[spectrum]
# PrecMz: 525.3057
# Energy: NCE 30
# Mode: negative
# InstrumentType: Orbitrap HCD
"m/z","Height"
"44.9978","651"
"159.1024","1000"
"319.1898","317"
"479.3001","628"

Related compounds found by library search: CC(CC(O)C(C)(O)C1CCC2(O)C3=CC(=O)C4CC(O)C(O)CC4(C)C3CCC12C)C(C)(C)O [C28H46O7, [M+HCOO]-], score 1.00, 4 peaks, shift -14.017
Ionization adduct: [M+HCOO]-
Formula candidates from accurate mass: C25H46F2O4S (-2.1 ppm), C27H44O7 (-2.5 ppm), C22H41N8O2P (-3.1 ppm), C23H48N2O4S2 (+4.1 ppm); 41 CHNOPSFCl formulas within 5 ppm
Give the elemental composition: C27H44O7
Which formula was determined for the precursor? C28H45O9-
Fragment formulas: 479.3001 C27H43O7-; 319.1898 C19H27O4-; 159.1024 C8H15O3-
Where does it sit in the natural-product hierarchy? Terpenoids > Steroids
Give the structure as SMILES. C12CCC3(C)C(C(C)(O)C(O)CCC(C)(C)O)CCC3(O)C1=CC(=O)C1CC(O)C(O)CC12C
Compound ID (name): 20-HYDROXYECDYSONE
